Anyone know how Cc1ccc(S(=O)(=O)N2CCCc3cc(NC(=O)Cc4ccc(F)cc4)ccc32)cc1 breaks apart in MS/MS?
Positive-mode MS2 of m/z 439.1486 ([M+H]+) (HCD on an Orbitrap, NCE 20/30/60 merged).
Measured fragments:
Dominant [> 30 %]:
283.1243 [C17H16FN2O+], 147.0912 [C9H11N2+]
Intermediate [5–30 %]:
130.0647 [C9H8N+], 109.0446 [C7H6F+], 132.0677, 284.1314, 439.1481 [C24H24FN2O3S+], 148.0986 [C9H12N2+]
Minor [≤ 5 %]:
145.0757 [C9H9N2+], 120.0805 [C8H10N+]
